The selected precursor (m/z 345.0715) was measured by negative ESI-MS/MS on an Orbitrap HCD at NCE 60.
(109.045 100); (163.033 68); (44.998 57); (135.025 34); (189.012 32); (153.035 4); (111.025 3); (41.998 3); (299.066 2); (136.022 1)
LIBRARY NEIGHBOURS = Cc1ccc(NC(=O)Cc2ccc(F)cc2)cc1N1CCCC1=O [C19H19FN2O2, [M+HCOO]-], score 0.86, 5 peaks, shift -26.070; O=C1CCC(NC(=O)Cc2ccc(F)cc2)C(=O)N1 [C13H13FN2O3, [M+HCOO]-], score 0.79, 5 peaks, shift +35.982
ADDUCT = [M+HCOO]-
NEUTRAL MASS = 300.0733
FORMULA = C16H13FN2OS
PRECURSOR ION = C17H14FN2O3S-
SMILES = Cc1nc2ccc(NC(=O)Cc3ccc(F)cc3)cc2s1
